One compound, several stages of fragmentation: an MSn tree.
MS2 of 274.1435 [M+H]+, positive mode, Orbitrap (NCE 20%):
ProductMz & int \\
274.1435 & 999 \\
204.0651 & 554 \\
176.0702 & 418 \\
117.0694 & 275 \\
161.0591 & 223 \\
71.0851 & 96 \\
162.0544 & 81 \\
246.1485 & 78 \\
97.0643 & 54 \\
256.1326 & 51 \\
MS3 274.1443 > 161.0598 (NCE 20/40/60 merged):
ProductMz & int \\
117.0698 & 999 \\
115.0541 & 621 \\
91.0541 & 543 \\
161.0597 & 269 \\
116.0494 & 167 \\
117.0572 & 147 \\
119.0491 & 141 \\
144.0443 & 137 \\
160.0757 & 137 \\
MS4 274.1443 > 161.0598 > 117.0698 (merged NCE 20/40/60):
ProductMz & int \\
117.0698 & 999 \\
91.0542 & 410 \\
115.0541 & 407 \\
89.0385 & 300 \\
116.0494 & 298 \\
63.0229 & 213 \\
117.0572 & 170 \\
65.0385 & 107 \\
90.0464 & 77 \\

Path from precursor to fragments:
C16H20NO3+ -(C6H11NO)-> C10H9O2+ -(CO2)-> C9H9+
What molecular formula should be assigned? C16H19NO3. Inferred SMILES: CCC1(C(=O)N2CCc3c(cccc3C(=O)O)C2)CC1. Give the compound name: 2-(1-ethylcyclopropanecarbonyl)-1,2,3,4-tetrahydroisoquinoline-5-carboxylic acid.
